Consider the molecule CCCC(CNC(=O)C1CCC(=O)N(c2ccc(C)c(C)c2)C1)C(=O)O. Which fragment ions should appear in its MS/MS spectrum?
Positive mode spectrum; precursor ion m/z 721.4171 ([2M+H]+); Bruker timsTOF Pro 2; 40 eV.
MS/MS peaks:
361.213;100 "C20H29N2O4+"|134.097;9 "C9H12N+"|228.124;5 "C11H18NO4+"
CCS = 269.2
